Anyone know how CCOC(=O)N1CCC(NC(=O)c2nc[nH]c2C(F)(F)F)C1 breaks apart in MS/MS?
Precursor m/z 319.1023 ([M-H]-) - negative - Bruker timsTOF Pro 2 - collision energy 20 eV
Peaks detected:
strong (>30%): 299.096 [C12H13F2N4O3-] 319.102 [C12H14F3N4O3-]
medium (5-30%): 138.011 [C5HFN3O-] 187.063 [C9H7N4O-] 279.090 [C12H12FN4O3-]
weak (<5%): 135.017 [C4H2F3N2-] 213.042 233.048 [C10H6FN4O2-]
